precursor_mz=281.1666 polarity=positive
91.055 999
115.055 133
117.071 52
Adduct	[M+H]+
Formula	C15H21FN2O2
Precursor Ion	C15H22FN2O2+
Fragments	91.055 C7H7+
Rdbe	6
Groups	urea; benzene ring; morpholine
Smiles	O=C(NCCCF)N1CCOC(Cc2ccccc2)C1
Instrument	Bruker timsTOF Pro 2
Collision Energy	60 eV
Ccs	162.3
